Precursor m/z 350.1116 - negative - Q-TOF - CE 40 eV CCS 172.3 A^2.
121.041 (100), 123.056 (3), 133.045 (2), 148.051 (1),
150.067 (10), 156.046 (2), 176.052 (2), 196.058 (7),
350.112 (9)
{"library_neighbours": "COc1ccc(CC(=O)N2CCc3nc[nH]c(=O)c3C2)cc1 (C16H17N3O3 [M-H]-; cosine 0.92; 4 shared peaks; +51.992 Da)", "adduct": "[M-H]-", "formula": "C17H16F3N3O2", "fragments": "196.058 C10H8F2NO-, 150.067 C7H8N3O-, 121.041 C6H5N2O-", "groups": "amide; benzene ring; pyrimidine; trifluoromethyl", "smiles": "[nH]1cnc2c(c1=O)CN(C(=O)CCc1ccccc1C(F)(F)F)CC2", "name": "6-{3-[2-(trifluoromethyl)phenyl]propanoyl}-3H,4H,5H,6H,7H,8H-pyrido[4,3-d]pyrimidin-4-one"}
